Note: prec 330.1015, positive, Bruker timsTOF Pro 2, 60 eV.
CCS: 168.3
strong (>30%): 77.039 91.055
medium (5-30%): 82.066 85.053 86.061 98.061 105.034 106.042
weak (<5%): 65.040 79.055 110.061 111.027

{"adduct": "[M+H]+", "precursor_ion": "C14H20NO6S+", "fragments": "105.034 C7H5O+, 91.055 C7H7+, 77.039 C6H5+", "diagnostic_ions": "77.039 = phenyl", "formula": "C14H19NO6S", "name": "2-[4-(2-methoxy-5-methylbenzenesulfonyl)morpholin-2-yl]acetic acid", "smiles": "COc1ccc(C)cc1S(=O)(=O)N1CCOC(CC(=O)O)C1"}
